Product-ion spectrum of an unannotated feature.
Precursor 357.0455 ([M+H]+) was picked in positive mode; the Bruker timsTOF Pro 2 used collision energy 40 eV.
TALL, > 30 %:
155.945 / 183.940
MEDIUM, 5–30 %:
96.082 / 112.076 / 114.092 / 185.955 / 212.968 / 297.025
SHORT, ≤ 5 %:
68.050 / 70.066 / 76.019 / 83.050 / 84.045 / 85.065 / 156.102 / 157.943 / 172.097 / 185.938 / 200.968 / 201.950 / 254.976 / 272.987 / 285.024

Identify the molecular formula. C14H17BrN2O4
Compound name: 3-[1-(5-bromopyridin-3-yl)-N-[(oxolan-2-yl)methyl]formamido]propanoic acid
Structure, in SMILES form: O=C(O)CCN(CC1CCCO1)C(=O)c1cncc(Br)c1
